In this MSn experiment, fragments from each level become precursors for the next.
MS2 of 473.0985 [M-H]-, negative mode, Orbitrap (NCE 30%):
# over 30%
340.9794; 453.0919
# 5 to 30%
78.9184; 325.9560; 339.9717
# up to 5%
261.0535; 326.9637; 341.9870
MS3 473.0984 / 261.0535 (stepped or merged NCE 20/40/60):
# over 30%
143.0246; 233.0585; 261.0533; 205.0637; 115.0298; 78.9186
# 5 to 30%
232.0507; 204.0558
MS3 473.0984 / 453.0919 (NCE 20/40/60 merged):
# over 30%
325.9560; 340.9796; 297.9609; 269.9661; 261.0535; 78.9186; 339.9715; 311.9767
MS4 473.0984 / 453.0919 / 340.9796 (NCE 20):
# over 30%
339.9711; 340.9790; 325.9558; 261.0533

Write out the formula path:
C22H23BrFN4O2-, minus FH gives C22H22BrN4O2-, minus C7H14N gives C15H8BrN3O2-
Question: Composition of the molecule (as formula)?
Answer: C22H24BrFN4O2
Question: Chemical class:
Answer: Organoheterocyclic compounds > Diazanaphthalenes > Benzodiazines
Question: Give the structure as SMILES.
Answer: COc1cc2c(Nc3ccc(Br)cc3F)ncnc2cc1OCC1CCN(C)CC1
Question: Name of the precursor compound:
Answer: Vandetanib
